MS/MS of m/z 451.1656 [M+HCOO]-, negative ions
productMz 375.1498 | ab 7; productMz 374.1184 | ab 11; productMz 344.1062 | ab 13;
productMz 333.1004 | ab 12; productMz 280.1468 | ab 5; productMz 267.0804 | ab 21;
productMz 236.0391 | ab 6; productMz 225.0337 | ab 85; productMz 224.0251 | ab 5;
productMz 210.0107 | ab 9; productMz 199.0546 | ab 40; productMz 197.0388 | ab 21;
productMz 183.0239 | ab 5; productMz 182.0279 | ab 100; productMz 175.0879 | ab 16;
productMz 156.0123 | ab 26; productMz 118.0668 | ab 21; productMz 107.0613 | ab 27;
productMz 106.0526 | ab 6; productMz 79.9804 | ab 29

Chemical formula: C19H26N4O4S. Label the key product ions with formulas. 267.0804 C12H15N2O3S-, 225.0337 C9H9N2O3S-, 199.0546 C8H11N2O2S-, 182.0279 C8H8NO2S-, 156.0123 C6H6NO2S-, 118.0668 C8H8N-, 107.0613 C6H7N2-, 79.9804 H2NO2S-. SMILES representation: CC(NC(=O)C1CCOC1c1ccnn1C(C)C)c1cccc(S(N)(=O)=O)c1. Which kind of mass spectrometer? Bruker timsTOF Pro 2. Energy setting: 60 eV. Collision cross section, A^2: 200.9.
